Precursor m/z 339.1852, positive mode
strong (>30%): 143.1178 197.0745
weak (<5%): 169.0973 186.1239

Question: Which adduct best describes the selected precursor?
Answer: [M+H]+
Question: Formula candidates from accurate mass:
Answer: C16H26N4O2S (+0.8 ppm), C15H28ClFN2O3 (+2.0 ppm), C15H30O6S (+4.8 ppm); 18 CHNOPSFCl formulas within 5 ppm
Question: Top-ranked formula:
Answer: C16H26N4O2S
Question: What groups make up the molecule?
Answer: amide, urea, piperidine, thiazole
Question: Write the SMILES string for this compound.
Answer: CNC(=O)C1CCCN(C(=O)Nc2sc(C)nc2CC(C)C)C1
Question: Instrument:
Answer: Orbitrap ID-X
Question: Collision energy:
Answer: 20% (normalized)
